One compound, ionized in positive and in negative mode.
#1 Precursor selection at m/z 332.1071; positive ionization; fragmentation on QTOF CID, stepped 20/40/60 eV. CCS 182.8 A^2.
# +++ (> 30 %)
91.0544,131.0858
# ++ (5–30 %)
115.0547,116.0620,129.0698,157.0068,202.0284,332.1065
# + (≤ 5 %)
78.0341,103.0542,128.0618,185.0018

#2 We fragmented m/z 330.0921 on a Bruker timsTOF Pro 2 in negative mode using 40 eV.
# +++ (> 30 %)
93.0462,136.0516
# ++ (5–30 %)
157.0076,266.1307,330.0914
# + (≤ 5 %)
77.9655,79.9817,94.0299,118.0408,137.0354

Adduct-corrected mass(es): 331.0998 from 332.1071 as [M+H]+; 331.0994 from 330.0921 as [M-H]-.
FORMULA	C16H17N3O3S
FRAGMENTS	from the [M+H]+ precursor, 157.0068 C5H5N2O2S+; 131.0858 C10H11+; 129.0698 C10H9+; 116.0620 C9H8+; 91.0544 C7H7+
SMILES	NS(=O)(=O)c1ccc(C(=O)NC2CCc3ccccc3C2)nc1
